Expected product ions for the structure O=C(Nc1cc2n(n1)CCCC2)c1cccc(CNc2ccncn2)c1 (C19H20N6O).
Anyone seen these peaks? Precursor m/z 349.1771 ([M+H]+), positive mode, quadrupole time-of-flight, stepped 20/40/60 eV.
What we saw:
w (≤ 5 %)	89.0395 / 106.0659 / 108.0566 / 118.0420 / 142.0658 / 150.1033 / 157.0767 / 167.0613 / 183.0817 / 236.1191
m (5–30 %)	90.0471 / 91.0549 / 119.0499 / 137.0716 / 184.0877 / 237.1268
s (> 30 %)	212.0826 / 254.1296 / 331.1672 / 349.1777
CCS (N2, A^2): 188.0
